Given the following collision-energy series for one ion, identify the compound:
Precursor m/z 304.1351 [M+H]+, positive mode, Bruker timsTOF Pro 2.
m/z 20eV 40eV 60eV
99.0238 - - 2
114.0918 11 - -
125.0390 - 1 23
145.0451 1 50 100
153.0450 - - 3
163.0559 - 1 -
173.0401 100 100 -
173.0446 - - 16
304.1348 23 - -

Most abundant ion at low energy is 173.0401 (C11H6FO+); at high energy it is 145.0451 (C10H6F+).
1. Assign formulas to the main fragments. 173.0401 C11H6FO+; 145.0451 C10H6F+; 125.0390 C10H5+; 114.0918 C6H12NO+
2. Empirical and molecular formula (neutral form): C17H18FNO3
3. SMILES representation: COC1CC(CO)N(C(=O)c2ccc(F)c3ccccc23)C1
4. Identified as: [(2S,4R)-1-(4-fluoronaphthalene-1-carbonyl)-4-methoxypyrrolidin-2-yl]methanol
